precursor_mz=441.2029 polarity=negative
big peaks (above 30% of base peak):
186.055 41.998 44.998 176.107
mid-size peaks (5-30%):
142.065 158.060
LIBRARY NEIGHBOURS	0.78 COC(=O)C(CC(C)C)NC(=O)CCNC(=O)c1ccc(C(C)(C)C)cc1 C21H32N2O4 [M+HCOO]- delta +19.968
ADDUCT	[M+HCOO]-
CANDIDATE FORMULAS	C23H28N2O4 (-0.5 ppm), C17H34Cl2N4O2 (-3.0 ppm), C24H24N6 (-3.9 ppm); 37 CHNOPSFCl formulas within 5 ppm
FORMULA	C23H28N2O4
DIAGNOSTIC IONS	41.998 = cyanate
SMILES	COC(=O)CNC(=O)C(Cc1ccccc1)NC(=O)c1ccc(C(C)(C)C)cc1
INSTRUMENT	Orbitrap ID-X
COLLISION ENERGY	NCE 60
